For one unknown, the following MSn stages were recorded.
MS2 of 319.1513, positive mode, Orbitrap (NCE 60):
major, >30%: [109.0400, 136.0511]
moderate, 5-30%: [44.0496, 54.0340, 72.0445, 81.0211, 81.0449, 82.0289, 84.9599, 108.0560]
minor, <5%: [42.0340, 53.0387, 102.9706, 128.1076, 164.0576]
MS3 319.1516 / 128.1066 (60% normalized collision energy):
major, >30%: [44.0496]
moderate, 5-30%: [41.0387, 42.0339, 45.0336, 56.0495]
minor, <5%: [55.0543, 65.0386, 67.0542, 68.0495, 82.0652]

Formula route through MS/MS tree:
C14H19N6O3+, minus C7H5N5O2 gives C7H14NO+
Question: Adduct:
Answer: [M+H]+
Question: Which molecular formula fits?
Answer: C14H18N6O3
Question: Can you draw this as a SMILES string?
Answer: Cn1ncc2c(=O)n(CC(=O)N3CCOCC3C3CC3)nnc21
